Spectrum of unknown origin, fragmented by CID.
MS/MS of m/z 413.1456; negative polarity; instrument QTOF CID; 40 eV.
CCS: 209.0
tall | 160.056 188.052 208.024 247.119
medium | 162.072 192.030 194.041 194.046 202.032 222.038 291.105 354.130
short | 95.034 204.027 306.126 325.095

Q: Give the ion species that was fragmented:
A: [M-H]-
Q: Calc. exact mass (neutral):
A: 414.1526
Q: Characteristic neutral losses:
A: C4H8O2 (C4H8O2) to 325.095
Q: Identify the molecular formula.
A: C21H23FN4O2S
Q: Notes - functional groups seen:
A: amide, aniline nitrogen, benzene ring, pyridine, thiazole, aryl fluoride
Q: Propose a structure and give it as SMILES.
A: CCN(CC)c1ccc(NC(=O)Cn2c(-c3ccc(F)cc3)c(C)sc2=O)cn1
Q: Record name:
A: N-[6-(diethylamino)pyridin-3-yl]-2-[4-(4-fluorophenyl)-5-methyl-2-oxo-2,3-dihydro-1,3-thiazol-3-yl]acetamide
